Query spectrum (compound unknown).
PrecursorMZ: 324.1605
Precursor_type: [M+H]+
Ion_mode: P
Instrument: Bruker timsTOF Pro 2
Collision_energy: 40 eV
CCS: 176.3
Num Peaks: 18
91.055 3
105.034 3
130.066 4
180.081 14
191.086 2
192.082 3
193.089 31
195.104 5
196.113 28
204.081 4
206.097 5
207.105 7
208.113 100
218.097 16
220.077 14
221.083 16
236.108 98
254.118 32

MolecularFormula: C20H21NO3. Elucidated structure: CC(C)C(=O)OCC(=O)N1c2ccccc2CCc2ccccc21. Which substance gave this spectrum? 2-{2-azatricyclo[9.4.0.0,3,8]pentadeca-1(15),3,5,7,11,13-hexaen-2-yl}-2-oxoethyl 2-methylpropanoate.
